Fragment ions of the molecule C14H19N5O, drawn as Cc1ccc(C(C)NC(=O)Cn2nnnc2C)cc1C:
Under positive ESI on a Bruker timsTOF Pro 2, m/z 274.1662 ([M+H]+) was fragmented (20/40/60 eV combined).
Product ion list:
strong (>30%): 133.1016 [C10H13+]
medium (5-30%): 91.0546 [C7H7+] 105.0703 [C8H9+] 115.0546 [C9H7+] 117.0702 [C9H9+] 118.0776 [C9H10+] 131.0859 [C10H11+]
Collision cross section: 176.2
